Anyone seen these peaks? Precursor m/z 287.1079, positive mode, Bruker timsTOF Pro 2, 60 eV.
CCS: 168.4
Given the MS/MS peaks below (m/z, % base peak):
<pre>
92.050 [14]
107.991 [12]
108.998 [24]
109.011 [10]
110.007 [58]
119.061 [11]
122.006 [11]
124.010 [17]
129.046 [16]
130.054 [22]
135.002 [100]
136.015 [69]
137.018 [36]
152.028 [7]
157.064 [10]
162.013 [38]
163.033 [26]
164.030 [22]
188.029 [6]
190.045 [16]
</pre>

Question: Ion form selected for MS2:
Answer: [M+H]+
Question: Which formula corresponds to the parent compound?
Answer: C13H14N6S
Question: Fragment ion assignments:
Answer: 190.045 C9H8N3S+, 164.030 C7H6N3S+, 163.033 C8H7N2S+, 162.013 C7H4N3S+, 152.028 C6H6N3S+, 137.018 C6H5N2S+, 135.002 C6H3N2S+, 119.061 C7H7N2+
Question: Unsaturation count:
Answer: 10
Question: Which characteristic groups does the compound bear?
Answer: thiophene, pyrimidine
Question: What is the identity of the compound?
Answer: 3,5-dimethyl-1-(1-{thieno[2,3-d]pyrimidin-4-yl}azetidin-3-yl)-1H-1,2,4-triazole
Question: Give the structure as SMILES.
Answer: C1C(n2nc(C)nc2C)CN1c1ncnc2sccc12
